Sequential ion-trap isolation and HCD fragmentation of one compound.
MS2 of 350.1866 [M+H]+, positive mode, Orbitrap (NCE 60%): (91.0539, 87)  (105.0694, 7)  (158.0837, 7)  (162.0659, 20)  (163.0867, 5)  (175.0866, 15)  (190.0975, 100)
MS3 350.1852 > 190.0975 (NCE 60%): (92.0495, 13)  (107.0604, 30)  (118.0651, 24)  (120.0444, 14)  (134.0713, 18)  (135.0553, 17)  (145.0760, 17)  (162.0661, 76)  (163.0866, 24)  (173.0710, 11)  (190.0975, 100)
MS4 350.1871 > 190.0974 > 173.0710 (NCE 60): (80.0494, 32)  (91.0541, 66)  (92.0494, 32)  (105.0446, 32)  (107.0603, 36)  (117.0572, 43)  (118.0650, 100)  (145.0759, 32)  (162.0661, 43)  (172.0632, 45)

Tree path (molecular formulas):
C21H24N3O2+ -(C11H12O)-> C10H12N3O+ -(H3N)-> C10H9N2O+
Write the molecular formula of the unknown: C21H23N3O2. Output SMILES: c1(-c2c3n(c(C)cc2=O)CCC3)noc(C(c2ccccc2)C(C)C)n1.
